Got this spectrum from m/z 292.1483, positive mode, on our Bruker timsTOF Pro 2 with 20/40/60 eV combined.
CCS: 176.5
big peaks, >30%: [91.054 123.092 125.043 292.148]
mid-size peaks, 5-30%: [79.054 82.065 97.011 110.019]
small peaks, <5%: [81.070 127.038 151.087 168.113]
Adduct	[M+H]+
Precursor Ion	C15H22N3OS+
Formula	C15H21N3OS
Rdbe	7
Smiles	CCc1ccc(CNC(=O)Cc2c(C)nn(C)c2C)s1
